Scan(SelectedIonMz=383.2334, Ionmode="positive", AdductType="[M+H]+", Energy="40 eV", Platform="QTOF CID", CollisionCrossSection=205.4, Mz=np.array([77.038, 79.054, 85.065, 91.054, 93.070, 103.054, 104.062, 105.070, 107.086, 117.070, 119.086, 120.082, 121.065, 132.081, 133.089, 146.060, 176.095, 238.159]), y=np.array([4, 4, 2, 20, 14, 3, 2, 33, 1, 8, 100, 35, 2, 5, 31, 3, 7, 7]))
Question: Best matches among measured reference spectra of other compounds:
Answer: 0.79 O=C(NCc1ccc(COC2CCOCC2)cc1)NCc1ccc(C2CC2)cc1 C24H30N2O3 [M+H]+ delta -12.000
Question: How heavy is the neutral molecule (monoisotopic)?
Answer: 382.2256
Question: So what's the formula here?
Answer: C23H30N2O3
Question: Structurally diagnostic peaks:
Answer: 91.054 = benzyl/tropylium, 77.038 = phenyl
Question: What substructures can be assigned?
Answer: urea, benzene ring
Question: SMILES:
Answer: CCc1ccc(CNC(=O)NCc2ccc(COC3CCOCC3)cc2)cc1
